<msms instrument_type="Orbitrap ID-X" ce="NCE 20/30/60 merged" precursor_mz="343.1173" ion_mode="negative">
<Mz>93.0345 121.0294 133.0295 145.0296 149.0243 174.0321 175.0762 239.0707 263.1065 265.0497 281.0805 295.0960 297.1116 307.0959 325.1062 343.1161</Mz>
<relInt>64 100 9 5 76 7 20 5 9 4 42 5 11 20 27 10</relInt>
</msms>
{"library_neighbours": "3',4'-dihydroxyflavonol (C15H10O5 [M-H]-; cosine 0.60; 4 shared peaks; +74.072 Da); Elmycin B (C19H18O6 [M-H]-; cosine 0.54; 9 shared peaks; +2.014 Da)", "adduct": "[M-H]-", "neutral_mass": "344.1260", "candidate_formulas": "C18H15F3N4 (-0.9 ppm), C11H24N2O8S (-2.2 ppm), C15H24F4S2 (-2.8 ppm), C19H20O6 (-4.1 ppm); 38 CHNOPSFCl formulas within 5 ppm", "formula": "C19H20O6", "fragments": "325.1062 C19H17O5-, 281.0805 C17H13O4-, 149.0243 C8H5O3-, 121.0294 C7H5O2-, 93.0345 C6H5O-", "smiles": "Oc1cccc2c1C(O)C1(O)C(O)CC3=C(C(=O)CC(C)C3)C1C2=O", "name": "Elmycin A", "main_family": "Streptomycetaceae"}
